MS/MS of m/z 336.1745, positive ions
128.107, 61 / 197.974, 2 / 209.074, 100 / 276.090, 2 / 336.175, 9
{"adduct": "[M+H]+", "candidate_formulas": "C15H19F2N7 (+0.7 ppm), C11H24F3N3O5 (+1.2 ppm), C17H25N3O2S (+1.4 ppm), C14H23F6NO (-3.5 ppm); 17 CHNOPSFCl formulas within 5 ppm", "formula": "C17H25N3O2S", "fragments": "209.074 C10H13N2OS+, 128.107 C7H14NO+", "smiles": "O=C(NCCc1nc2c(s1)CCCC2)N1CCC2(CCO2)CC1", "instrument": "Orbitrap ID-X", "collision_energy": "NCE 20%"}
